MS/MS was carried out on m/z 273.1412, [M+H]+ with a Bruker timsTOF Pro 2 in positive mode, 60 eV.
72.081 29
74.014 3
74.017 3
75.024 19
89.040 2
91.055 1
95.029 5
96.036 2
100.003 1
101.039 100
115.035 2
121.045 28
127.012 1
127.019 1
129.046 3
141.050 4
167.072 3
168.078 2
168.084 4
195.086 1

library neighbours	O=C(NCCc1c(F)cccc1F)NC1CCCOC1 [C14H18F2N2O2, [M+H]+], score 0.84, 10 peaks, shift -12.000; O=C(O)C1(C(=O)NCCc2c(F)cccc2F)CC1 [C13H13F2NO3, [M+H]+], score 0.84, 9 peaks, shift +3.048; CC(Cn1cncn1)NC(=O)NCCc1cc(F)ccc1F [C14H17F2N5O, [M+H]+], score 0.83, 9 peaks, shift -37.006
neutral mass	272.1336
candidate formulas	C13H18F2N2O2 (+1.1 ppm), C15H22ClFO (-1.5 ppm), C6H15F3N8O (+6.7 ppm); 18 CHNOPSFCl formulas within 10 ppm
formula	C13H18F2N2O2
fragments	121.045 C8H6F+; 101.039 C8H5+; 72.081 C4H10N+
smiles	CC(C)(O)CNC(=O)NCCc1cc(F)ccc1F
